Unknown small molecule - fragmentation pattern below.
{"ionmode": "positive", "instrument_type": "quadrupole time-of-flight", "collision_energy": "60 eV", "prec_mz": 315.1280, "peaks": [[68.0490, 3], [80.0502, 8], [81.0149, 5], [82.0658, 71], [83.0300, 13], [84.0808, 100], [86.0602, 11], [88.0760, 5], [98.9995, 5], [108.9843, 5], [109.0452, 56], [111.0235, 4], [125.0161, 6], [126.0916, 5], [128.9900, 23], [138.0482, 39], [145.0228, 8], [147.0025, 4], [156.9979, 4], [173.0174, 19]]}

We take [M+H]+, so the intact neutral weighs 315.1280 - 1.0073 = 314.1207 Da.
Taking C15H20ClFN2O2 from the 46 candidates at 10 ppm (+3.2 ppm error, RDBE 6).
Explaining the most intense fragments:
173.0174 C8H7ClFO+, loss of C7H14N2O
145.0228 C7H7ClF+, loss of C8H14N2O2
128.9900 C6H3ClF+, loss of C9H18N2O2
109.0452 C7H6F+, loss of C8H15ClN2O2; fluorobenzyl
98.9995 C5H4Cl+, loss of C10H17FN2O2
86.0602 C4H8NO+, loss of C11H13ClFNO
84.0808 C5H10N+, loss of C10H11ClFNO2; tetrahydropyridinium (piperidine type)
83.0300 C5H4F+, loss of C10H17ClN2O2
82.0658 C5H8N+, loss of C10H13ClFNO2
Assigned: 2-(2-chloro-4-fluorophenoxy)-N-methyl-N-(piperidin-4-yl)propanamide / C15H20ClFN2O2 / CC(Oc1ccc(F)cc1Cl)C(=O)N(C)C1CCNCC1
